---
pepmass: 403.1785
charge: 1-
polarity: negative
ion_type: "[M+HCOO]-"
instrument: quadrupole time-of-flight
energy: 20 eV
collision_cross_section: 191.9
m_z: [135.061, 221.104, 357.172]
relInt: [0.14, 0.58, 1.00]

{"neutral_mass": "358.1805", "precursor_ion": "C20H24FN4O4-", "fragments": "357.172 C19H22FN4O2-; 221.104 C10H13N4O2-; 135.061 C9H8F-", "neutral_losses": "CH2O2 (formic acid from the adduct) to 357.172", "formula": "C19H23FN4O2", "rdbe": "10", "groups": "amide, alcohol, benzene ring, aryl fluoride", "smiles": "Cn1cnnc1C1CC(O)C(CNC(=O)CC=Cc2cccc(F)c2)C1"}
